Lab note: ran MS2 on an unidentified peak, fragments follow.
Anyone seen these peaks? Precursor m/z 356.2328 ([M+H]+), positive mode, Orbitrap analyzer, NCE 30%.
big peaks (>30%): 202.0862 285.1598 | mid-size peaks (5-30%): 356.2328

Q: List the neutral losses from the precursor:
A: C4H9N (pyrrolidine) to 285.1598
Q: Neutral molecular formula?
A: C21H29N3O2
Q: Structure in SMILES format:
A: COCCn1cc(C(=O)N2CCCC2CN2CCCC2)c2ccccc21
